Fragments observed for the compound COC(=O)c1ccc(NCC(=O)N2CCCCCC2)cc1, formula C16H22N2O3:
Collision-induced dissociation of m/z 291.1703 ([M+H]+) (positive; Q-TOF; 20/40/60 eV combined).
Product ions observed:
small peaks (≤ 5 %): 75.0230 [C6H3+]	77.0387 [C6H5+]	91.0545 [C7H7+]	103.0180 [C7H3O+]	105.0574 [C7H7N+]	119.0131 [C7H3O2+]	120.0210 [C7H4O2+]	132.0448 [C8H6NO+]	135.0444 [C8H7O2+]
mid-size peaks (5–30 %): 100.1123 [C6H14N+]	104.0497 [C7H6N+]	291.1710 [C16H23N2O3+]
big peaks (> 30 %): 164.0713 [C9H10NO2+]
